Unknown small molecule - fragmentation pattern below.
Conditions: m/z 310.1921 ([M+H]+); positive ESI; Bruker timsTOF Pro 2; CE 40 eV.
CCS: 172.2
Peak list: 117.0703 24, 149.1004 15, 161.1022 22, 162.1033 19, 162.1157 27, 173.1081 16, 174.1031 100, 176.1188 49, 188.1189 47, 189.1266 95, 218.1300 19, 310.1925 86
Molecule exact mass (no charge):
309.1841
Best-matching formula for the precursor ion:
C19H24N3O+
Major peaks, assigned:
188.1189 C11H14N3+, 176.1188 C10H14N3+, 174.1031 C10H12N3+
Fragment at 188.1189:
C11H14N3+
Precursor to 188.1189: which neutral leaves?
C8H10O
Top-ranked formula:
C19H23N3O
Rings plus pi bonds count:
10
Contained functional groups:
aniline nitrogen; benzene ring; morpholine; pyrimidine
Structure, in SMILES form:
C1(Cc2ccccc2)COCCN1c1cc(C)nc(C2CC2)n1
